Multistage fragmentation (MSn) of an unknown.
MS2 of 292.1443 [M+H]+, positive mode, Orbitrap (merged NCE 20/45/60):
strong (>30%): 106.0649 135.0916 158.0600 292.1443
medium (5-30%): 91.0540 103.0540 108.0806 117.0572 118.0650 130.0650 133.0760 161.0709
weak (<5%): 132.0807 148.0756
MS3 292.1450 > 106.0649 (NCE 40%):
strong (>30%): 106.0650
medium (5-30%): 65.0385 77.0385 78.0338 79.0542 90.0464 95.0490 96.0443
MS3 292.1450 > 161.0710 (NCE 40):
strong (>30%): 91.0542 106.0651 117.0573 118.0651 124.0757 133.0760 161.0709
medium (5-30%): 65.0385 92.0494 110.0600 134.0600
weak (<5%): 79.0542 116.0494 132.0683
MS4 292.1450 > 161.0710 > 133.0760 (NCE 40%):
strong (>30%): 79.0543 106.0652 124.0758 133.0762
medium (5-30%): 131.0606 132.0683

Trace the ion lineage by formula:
C18H18N3O+ -(C11H10N2O)-> C7H8N+
C18H18N3O+ -(C9H9N)-> C9H9N2O+ -(CO)-> C8H9N2+
FORMULA	C18H17N3O
SMILES	Cc1cccc2cc(C(=O)N3CCc4ncccc4C3)[nH]c12
